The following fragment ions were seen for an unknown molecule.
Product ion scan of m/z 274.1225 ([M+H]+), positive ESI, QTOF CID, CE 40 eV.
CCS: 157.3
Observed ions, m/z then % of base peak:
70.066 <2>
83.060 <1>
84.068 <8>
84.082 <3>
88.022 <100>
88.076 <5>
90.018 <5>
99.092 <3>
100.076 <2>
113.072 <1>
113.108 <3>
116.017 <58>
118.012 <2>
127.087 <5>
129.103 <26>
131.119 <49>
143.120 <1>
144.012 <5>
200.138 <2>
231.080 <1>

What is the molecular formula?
C11H19N3O3S
Inferred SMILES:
O=C(CN1CSCC1=O)N1CCN(CCO)CC1
Proposed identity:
3-{2-[4-(2-hydroxyethyl)piperazin-1-yl]-2-oxoethyl}-1,3-thiazolidin-4-one
